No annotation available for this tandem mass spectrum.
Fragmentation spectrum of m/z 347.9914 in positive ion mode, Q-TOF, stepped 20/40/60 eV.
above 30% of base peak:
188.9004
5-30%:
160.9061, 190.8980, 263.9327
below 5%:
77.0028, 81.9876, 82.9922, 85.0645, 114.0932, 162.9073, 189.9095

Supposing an [M+H]+ ion, M works out to 347.9914 - 1.0073 = 346.9841 Da.
The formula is C12H14BrNO4S (+4.1 ppm, RDBE 6).
Subformula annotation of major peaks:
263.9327 C7H7BrNO3S+, loss of C5H8O
188.9004 C5H2BrOS+, loss of C7H13NO3
160.9061 C4H2BrS+, loss of C8H13NO4
Annotated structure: 2-[1-(3-bromothiophen-2-yl)-N-(oxan-4-yl)formamido]acetic acid (C12H14BrNO4S), O=C(O)CN(C(=O)c1sccc1Br)C1CCOCC1
